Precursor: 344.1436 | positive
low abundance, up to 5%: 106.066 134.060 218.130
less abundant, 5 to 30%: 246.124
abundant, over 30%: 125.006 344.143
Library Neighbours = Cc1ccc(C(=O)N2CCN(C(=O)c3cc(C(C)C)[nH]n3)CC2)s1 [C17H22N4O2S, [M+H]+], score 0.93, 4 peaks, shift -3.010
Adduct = [M+H]+
Neutral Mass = 343.1354
Formula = C18H21N3O2S
Fragments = 246.124 C13H16N3O2+; 125.006 C6H5OS+
Smiles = CCc1cccnc1C(=O)N1CCN(C(=O)c2ccc(C)s2)CC1
Instrument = Bruker timsTOF Pro 2
Collision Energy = 20 eV
Ccs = 177.6
